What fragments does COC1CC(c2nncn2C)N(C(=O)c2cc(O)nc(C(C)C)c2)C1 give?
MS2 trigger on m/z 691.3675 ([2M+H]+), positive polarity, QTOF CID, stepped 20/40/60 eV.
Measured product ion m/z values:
# S (above 30% of base peak)
346.188
# M (5-30%)
164.071 231.113 263.140
# W (below 5%)
247.119
CCS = 252.4
